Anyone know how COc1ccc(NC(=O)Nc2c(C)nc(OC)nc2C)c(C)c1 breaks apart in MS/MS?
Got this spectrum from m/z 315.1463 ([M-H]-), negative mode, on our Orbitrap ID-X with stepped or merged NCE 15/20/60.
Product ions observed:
**mid** 136.0760, 163.0379, 178.0613, 315.1453
**high** 121.0527, 137.0587, 152.0821
